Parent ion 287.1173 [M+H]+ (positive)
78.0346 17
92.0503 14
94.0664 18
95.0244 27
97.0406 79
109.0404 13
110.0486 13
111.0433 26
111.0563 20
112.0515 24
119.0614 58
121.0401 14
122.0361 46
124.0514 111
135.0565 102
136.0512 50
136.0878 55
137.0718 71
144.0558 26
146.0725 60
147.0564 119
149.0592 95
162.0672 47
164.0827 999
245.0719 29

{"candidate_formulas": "C11H18N4O3S (+0.2 ppm), C9H23N2O4PS (-5.6 ppm), C11H21ClF2N2S (+6.4 ppm), C17H19O2P (-7.8 ppm); 34 CHNOPSFCl formulas within 10 ppm", "formula": "C11H18N4O3S", "precursor_ion": "C11H19N4O3S+", "fragments": "164.0827 C8H10N3O+, 147.0564 C8H7N2O+, 135.0565 C7H7N2O+, 124.0514 C5H6N3O+, 97.0406 C4H5N2O+", "groups": "sulfonamide; pyrrolidine", "smiles": "CC(C)Oc1nccnc1N1CCC(S(N)(=O)=O)C1", "name": "1-[3-(propan-2-yloxy)pyrazin-2-yl]pyrrolidine-3-sulfonamide", "instrument": "Bruker timsTOF Pro 2", "collision_energy": "40 eV", "ccs": "162.7"}
